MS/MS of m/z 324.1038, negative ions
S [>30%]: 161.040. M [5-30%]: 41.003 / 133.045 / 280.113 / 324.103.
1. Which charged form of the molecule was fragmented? [M-H]-
2. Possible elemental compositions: C19H16FNO3 (-1.1 ppm), C10H18F2N5O3P (-1.4 ppm), C14H17ClFN5O (+1.6 ppm); 28 CHNOPSFCl formulas within 5 ppm
3. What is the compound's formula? C19H16FNO3
4. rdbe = 12
5. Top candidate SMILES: O=C(O)c1ccc(CNCc2ccc(-c3ccccc3F)o2)cc1
6. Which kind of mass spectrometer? Orbitrap ID-X
7. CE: 30% (normalized)
